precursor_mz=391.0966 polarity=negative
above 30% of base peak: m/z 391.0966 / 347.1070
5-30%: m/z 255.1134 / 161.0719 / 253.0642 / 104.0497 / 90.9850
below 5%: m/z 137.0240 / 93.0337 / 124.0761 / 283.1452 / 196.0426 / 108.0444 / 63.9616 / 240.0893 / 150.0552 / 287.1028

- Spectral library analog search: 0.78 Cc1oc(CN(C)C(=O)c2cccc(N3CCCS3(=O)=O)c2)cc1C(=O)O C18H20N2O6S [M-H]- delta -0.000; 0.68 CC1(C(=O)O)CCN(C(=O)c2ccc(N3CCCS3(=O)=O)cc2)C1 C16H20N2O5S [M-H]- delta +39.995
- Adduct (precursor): [M-H]-
- Which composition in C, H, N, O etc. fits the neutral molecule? C18H20N2O6S
- Annotated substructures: carboxylic acid, amide, aniline nitrogen, sulfonamide, benzene ring, furan
- Tentative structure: Cc1oc(CN(C)C(=O)c2ccc(N3CCCS3(=O)=O)cc2)cc1C(=O)O
- Which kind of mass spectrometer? Bruker timsTOF Pro 2
- Energy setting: 20/40/60 eV combined
- CCS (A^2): 210.0
